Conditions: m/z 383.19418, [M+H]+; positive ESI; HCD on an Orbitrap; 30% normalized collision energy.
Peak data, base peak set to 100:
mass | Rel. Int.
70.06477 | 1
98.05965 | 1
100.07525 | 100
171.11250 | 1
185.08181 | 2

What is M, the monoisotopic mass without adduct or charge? 382.1866. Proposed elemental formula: C18H22N8O2. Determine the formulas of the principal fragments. 100.07525 C5H10NO+. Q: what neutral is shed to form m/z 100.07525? C13H13N7O. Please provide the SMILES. O=C(CN1CCOCC1)N1CCN(c2nc3ccccc3n3nnnc23)CC1.
